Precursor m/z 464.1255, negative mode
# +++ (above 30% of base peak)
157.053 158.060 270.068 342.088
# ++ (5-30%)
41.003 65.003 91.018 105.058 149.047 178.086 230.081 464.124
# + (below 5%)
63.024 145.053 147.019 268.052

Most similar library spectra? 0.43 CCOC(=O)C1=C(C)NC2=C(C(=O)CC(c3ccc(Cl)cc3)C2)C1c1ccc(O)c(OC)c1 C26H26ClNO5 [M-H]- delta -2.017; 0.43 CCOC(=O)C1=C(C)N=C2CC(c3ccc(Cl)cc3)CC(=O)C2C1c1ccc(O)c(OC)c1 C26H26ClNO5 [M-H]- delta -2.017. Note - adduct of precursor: [M-H]-. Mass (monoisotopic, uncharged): 465.1343. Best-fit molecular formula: C26H24ClNO5. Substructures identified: ester; ketone; benzene ring; aryl chloride. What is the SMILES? CCOC(=O)C1=C(C)NC2=C(C(=O)CC(c3ccc(Cl)cc3)C2)C1c1ccc2c(c1)OCO2. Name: ethyl 4-(1,3-benzodioxol-5-yl)-7-(4-chlorophenyl)-2-methyl-5-oxo-1,4,5,6,7,8-hexahydro-3-quinolinecarboxylate. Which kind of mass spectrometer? Orbitrap ID-X, MSn scans merged into one pseudo-MS2. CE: merged NCE 20/40/45/60.
